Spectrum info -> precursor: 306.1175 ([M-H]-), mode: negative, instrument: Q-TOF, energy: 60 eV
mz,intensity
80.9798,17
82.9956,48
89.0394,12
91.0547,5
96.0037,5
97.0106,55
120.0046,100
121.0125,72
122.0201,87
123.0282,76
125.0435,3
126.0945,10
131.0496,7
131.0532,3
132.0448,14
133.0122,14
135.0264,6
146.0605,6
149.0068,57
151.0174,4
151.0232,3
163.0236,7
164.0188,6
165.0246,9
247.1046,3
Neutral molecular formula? C16H21NO3S. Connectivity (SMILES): O=C(O)CN(C(=O)C1CC1c1ccsc1)C1CCCCC1. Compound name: rac-2-{N-cyclohexyl-1-[(1R,2R)-2-(thiophen-3-yl)cyclopropyl]formamido}acetic acid.
